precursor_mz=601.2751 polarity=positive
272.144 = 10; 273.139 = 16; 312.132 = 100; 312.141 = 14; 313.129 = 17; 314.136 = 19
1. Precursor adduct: [2M+Na]+
2. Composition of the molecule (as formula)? C15H19N3O3
3. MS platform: Bruker timsTOF Pro 2
4. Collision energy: 60 eV
5. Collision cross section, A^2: 226.8
